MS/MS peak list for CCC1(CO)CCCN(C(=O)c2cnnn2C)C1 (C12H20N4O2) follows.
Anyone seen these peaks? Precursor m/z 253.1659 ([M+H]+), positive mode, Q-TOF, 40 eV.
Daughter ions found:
81.071 32 C6H9+
84.056 75 C3H6N3+
84.081 31 C5H10N+
88.040 22
96.081 30 C6H10N+
109.102 54 C8H13+
110.098 43 C7H12N+
114.056 35
124.113 53 C8H14N+
126.129 100 C8H16N+
152.108 23 C9H14NO+
253.167 92 C12H21N4O2+
CCS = 157.4
